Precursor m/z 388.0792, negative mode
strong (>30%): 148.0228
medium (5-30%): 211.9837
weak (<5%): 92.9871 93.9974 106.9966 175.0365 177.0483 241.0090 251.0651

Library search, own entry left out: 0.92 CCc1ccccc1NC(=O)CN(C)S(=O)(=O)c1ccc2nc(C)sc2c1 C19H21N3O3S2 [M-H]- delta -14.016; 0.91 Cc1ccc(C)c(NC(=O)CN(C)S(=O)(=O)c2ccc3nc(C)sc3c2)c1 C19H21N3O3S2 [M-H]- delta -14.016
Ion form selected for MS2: [M-H]-
Neutral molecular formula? C18H19N3O3S2
Assign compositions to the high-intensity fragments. 211.9837 C8H6NO2S2-; 148.0228 C8H6NS-
Rings/DBs: 11
Substructures: amide; sulfonamide; benzene ring; thiazole
Candidate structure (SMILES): Cc1ccc(NC(=O)CN(C)S(=O)(=O)c2ccc3nc(C)sc3c2)cc1
Record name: 2-(N-methyl-2-methyl-1,3-benzothiazole-6-sulfonamido)-N-(4-methylphenyl)acetamide
Instrument: Bruker timsTOF Pro 2
Energy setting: 60 eV
CCS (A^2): 199.1
